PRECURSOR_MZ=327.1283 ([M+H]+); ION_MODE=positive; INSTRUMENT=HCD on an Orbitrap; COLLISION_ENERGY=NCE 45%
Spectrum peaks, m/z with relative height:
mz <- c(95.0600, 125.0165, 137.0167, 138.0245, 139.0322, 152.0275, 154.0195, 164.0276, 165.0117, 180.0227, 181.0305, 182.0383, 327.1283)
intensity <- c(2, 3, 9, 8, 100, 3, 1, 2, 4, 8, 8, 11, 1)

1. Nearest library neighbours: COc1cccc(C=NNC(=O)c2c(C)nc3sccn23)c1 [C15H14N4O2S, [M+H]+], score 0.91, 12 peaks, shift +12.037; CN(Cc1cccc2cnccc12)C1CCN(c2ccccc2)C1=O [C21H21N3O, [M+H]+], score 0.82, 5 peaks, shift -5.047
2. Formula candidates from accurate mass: C17H18N4OS (+2.7 ppm), C16H23ClN2OS (-2.9 ppm), C11H20F2N4O3S (-4.3 ppm), C15H20FN2O3P (+4.5 ppm); 25 CHNOPSFCl formulas within 5 ppm
3. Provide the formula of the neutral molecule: C17H18N4OS
4. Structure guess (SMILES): N(N=Cc1ccc(C(C)C)cc1)C(=O)c1c(C)nc2sccn12
5. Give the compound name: N'-(4-isopropylbenzylidene)-6-methylimidazo[2,1-b][1,3]thiazole-5-carbohydrazide
